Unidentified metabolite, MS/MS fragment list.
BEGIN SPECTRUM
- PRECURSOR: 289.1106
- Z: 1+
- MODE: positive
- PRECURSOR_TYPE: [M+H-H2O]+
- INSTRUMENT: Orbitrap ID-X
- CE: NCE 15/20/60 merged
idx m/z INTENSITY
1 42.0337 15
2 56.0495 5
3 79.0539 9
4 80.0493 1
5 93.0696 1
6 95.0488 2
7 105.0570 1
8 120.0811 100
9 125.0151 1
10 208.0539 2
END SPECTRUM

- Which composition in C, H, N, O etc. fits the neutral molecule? C16H19ClN2O2
- Structure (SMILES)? Cn1cccc1C(O)CCNC(=O)Cc1ccccc1Cl
